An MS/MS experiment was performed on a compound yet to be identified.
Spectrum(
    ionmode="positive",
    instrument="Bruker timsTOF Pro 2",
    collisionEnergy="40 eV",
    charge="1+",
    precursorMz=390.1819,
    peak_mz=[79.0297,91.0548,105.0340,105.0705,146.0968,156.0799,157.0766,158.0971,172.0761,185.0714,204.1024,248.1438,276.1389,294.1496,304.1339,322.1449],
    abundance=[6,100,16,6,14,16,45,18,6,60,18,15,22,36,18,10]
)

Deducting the [M+H]+ adduct from the precursor gives 390.1819 - 1.0073 = 389.1746 Da.
There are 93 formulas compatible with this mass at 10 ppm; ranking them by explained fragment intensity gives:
C23H23N3O3 +1.8 ppm, 96%
C18H24ClN7O +4.0 ppm, 96%
C16H23N9OS 0.0 ppm, 87%
C20H24FN3O4 -1.2 ppm, 84%
Equal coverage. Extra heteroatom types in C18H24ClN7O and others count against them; C23H23N3O3 stands (+1.8 ppm, RDBE 14).
Interpretation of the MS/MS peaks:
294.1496 C19H20NO2+, loss of C4H4N2O
276.1389 C19H18NO+, loss of C4H6N2O2
185.0714 C11H9N2O+, loss of C12H15NO2
157.0766 C10H9N2+, loss of C13H15NO3
91.0548 C7H7+, loss of C16H17N3O3; benzyl/tropylium
Fragment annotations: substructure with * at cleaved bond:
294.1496 *C(=O)C1(c2ccccc2)CCN(C(=O)c2ccc(*)cc2)CC1
276.1389 *Cc1ccc(C(=O)N2CCC(*)(c3ccccc3)CC2)cc1
185.0714 *C(=O)c1ccc(Cn2cccn2)cc1
157.0766 *c1ccc(Cn2cccn2)cc1
Our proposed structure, O=C(c1ccc(Cn2cccn2)cc1)N1CCC(C(=O)O)(c2ccccc2)CC1, matches the formula C23H23N3O3.
